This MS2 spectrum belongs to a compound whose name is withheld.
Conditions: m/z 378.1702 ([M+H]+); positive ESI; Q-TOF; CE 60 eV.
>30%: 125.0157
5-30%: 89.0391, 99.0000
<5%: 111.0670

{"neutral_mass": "377.1619", "precursor_ion": "C18H25ClN5O2+", "formula": "C18H24ClN5O2", "smiles": "CCC1CN(c2nnc(C(=O)NCc3ccc(Cl)cc3)n2CC)CCO1"}
